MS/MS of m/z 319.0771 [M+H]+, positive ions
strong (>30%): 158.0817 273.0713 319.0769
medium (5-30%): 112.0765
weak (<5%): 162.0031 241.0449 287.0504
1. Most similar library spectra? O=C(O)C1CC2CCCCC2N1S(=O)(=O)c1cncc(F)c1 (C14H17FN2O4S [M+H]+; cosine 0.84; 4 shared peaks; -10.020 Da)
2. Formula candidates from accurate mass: C17H12F2O4 (-1.7 ppm), C12H15FN2O5S (+3.9 ppm), C13H14N6S2 (-7.3 ppm); 82 CHNOPSFCl formulas within 10 ppm
3. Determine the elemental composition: C12H15FN2O5S
4. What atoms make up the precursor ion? C12H16FN2O5S+
5. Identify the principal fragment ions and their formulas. 287.0504 C11H12FN2O4S+; 273.0713 C11H14FN2O3S+; 241.0449 C10H10FN2O2S+; 158.0817 C7H12NO3+; 112.0765 C6H10NO+
6. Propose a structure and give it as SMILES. COCC1(C(=O)O)CCCN1S(=O)(=O)c1cncc(F)c1
7. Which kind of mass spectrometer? Bruker timsTOF Pro 2
8. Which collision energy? 20 eV
